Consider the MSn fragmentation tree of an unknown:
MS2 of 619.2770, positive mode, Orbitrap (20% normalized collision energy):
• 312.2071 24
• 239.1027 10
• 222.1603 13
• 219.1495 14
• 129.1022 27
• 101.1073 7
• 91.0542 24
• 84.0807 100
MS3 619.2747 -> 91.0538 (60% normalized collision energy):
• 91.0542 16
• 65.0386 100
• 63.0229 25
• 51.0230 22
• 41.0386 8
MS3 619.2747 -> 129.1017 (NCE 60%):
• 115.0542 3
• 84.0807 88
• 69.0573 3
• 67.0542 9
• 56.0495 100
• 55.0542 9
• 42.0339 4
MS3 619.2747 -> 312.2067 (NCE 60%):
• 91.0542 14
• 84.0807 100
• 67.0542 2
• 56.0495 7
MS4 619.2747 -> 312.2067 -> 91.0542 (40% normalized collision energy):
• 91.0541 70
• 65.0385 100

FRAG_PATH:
C33H39N4O8+ -(C26H32N4O8)-> C7H7+
C33H39N4O8+ -(C27H26N2O7)-> C6H13N2O+
C33H39N4O8+ -(C14H13NO7)-> C19H26N3O+ -(C12H19N3O)-> C7H7+
Question: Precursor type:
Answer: [M+H]+
Question: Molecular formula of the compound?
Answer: C33H38N4O8
Question: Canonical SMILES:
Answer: O=C(CCC(NC(=O)OCc1ccccc1)C(=O)O)NCCCCC(NC(=O)OCc1ccccc1)C(=O)Nc1ccccc1
